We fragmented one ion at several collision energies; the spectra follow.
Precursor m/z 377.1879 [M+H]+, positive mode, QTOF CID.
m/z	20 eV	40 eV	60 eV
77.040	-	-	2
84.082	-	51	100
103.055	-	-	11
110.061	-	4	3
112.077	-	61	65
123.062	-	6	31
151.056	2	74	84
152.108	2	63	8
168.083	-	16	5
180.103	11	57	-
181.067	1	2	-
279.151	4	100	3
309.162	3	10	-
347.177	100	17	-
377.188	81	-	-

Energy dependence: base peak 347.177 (C19H24FN2O3+) at low CE -> 84.082 (C5H10N+) at high CE.
formula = C20H25FN2O4
smiles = O=C(NCCc1cc(F)cc2c1OCOC2)C1CCCN(C(=O)C2CC2)C1
name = 1-cyclopropanecarbonyl-N-[2-(6-fluoro-2,4-dihydro-1,3-benzodioxin-8-yl)ethyl]piperidine-3-carboxamide
